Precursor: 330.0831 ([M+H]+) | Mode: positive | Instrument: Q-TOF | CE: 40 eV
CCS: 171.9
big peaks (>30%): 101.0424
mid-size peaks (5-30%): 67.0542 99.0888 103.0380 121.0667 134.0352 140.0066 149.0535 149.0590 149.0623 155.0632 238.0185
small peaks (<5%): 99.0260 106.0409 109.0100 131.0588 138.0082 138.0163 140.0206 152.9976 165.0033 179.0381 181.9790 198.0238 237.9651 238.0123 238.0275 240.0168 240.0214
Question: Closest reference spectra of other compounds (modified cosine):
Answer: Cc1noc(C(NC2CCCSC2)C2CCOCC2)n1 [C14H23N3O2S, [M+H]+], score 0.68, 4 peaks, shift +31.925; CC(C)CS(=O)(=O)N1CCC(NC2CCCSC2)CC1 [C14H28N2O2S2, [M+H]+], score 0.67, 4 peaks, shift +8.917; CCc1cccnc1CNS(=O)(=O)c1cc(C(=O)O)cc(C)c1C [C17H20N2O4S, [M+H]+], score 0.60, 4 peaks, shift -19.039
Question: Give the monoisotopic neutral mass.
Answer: 329.0756
Question: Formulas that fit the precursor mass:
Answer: C14H19NO4S2 (+0.8 ppm), C20H9F2N3 (-1.9 ppm), C9H17ClF5N3S (+1.9 ppm), C12H16N3O6P (-5.6 ppm), C14H16FNO5S (+7.6 ppm); 69 CHNOPSFCl formulas within 10 ppm
Question: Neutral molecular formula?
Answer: C14H19NO4S2
Question: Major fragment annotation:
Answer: 238.0185 C10H8NO4S+, 149.0590 C9H9O2+, 134.0352 C8H6O2+, 101.0424 C5H9S+, 67.0542 C5H7+
Question: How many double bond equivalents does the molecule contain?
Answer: 6
Question: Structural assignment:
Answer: COC(=O)c1cccc(S(=O)(=O)NC2CCSCC2)c1C
